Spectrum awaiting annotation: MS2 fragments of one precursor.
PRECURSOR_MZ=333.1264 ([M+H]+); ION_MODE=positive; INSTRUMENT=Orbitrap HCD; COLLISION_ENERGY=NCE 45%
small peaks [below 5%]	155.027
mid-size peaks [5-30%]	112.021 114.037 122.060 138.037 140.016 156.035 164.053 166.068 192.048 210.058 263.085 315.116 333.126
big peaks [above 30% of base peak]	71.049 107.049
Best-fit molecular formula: C17H20N2O3S. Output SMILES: Cc1nc(C2CCCOC2)sc1C(=O)NCc1cccc(O)c1.
